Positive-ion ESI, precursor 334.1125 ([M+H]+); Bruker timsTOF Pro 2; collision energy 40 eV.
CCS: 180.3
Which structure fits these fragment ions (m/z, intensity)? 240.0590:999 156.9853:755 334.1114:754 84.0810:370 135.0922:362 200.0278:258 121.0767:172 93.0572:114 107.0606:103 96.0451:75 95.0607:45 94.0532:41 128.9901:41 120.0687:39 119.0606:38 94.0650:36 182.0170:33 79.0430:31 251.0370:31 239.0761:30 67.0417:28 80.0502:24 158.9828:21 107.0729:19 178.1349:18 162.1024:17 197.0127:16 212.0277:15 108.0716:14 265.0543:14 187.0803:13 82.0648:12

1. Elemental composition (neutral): C17H17ClFN3O
2. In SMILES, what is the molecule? CC1CN(c2ccncc2)CCN1C(=O)c1cc(F)cc(Cl)c1
